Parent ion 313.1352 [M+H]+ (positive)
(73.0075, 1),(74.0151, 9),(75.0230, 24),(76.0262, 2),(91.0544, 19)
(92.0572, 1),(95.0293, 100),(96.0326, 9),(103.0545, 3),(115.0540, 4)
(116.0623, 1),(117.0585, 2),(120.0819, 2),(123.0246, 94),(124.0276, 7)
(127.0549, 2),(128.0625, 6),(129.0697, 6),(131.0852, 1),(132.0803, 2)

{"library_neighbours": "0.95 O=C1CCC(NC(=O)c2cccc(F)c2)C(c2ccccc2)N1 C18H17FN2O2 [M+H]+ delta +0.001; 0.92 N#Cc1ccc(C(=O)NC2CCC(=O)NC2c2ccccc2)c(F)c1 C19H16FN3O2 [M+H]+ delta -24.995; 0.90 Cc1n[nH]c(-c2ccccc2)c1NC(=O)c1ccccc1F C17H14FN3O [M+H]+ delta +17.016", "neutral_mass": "312.1274", "formula": "C18H17FN2O2", "precursor_ion": "C18H18FN2O2+", "smiles": "O=C1CCC(NC(=O)c2ccccc2F)C(c2ccccc2)N1", "instrument": "Bruker timsTOF Pro 2", "collision_energy": "60 eV", "ccs": "174.6"}
